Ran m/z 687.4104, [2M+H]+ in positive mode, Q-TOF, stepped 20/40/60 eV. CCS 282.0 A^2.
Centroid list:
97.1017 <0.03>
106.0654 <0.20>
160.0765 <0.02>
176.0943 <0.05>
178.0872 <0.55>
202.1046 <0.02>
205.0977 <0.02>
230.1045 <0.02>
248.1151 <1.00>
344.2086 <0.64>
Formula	C18H25N5O2
Smiles	CC(OC1CCCCCC1)C(=O)Nc1ccc(Cc2nnn[nH]2)cc1
